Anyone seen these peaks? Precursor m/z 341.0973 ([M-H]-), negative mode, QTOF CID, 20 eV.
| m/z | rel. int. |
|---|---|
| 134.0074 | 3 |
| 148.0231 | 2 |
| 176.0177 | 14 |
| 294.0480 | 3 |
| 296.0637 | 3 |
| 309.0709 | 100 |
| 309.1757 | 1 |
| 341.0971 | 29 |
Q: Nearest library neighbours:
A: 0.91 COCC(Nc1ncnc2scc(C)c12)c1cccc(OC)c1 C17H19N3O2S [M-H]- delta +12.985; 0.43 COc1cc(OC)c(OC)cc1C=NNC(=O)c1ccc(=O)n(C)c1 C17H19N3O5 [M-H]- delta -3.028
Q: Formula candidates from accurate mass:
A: C14H21ClF2O5 (+0.1 ppm), C18H18N2O3S (+2.2 ppm), C15H25ClF2S2 (-2.5 ppm), C15H16F2N2O5 (+5.4 ppm), C9H17F2N6O4P (+8.4 ppm); 88 CHNOPSFCl formulas within 10 ppm
Q: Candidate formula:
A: C18H18N2O3S
Q: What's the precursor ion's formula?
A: C18H17N2O3S-
Q: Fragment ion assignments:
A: 309.0709 C17H13N2O2S-; 176.0177 C9H6NOS-; 134.0074 C7H4NS-
Q: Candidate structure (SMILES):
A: COCC(NC(=O)c1ccc2ncsc2c1)c1cccc(OC)c1
